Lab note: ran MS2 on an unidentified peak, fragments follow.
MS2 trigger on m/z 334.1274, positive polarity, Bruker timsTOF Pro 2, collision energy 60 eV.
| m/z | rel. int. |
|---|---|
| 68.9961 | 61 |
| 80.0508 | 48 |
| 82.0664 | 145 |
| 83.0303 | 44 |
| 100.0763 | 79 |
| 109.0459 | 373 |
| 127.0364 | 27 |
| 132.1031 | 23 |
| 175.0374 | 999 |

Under [M+H]+, neutral M equals 334.1274 - 1.0073 = 333.1201 Da.
Of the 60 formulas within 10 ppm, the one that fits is C15H18F3NO4 (+4.0 ppm, RDBE 6).
My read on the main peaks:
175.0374 C8H6F3O+, loss of C7H13NO3
100.0763 C5H10NO+, loss of C10H9F3O3
82.0664 C5H8N+, loss of C10H11F3O4
68.9961 C3HO2+, loss of C12H18F3NO2
Confirmed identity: 1-[(2S,4R)-2-(hydroxymethyl)-4-methoxypyrrolidin-1-yl]-2-[4-(trifluoromethoxy)phenyl]ethan-1-one, C15H18F3NO4, COC1CC(CO)N(C(=O)Cc2ccc(OC(F)(F)F)cc2)C1
A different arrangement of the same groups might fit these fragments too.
